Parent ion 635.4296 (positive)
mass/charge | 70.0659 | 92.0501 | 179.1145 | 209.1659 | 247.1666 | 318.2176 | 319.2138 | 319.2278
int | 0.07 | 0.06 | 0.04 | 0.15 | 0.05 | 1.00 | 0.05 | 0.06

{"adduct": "[2M+H]+", "neutral_mass": "317.2103", "formula": "C18H27N3O2", "precursor_ion": "C36H55N6O4+", "smiles": "CC(=O)NC1CCC(NC2CCCOC2c2ccncc2)CC1", "instrument": "Bruker timsTOF Pro 2", "collision_energy": "20/40/60 eV combined", "ccs": "261.0"}
